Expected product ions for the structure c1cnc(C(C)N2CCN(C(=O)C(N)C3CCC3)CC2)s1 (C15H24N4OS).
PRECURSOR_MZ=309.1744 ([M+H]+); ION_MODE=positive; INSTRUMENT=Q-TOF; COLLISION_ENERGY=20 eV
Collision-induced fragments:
309.1735 238 C15H25N4OS+
224.1761 999 C12H22N3O+
198.1598 54 C10H20N3O+
198.1074 72 C9H16N3S+
113.1083 81 C6H13N2+
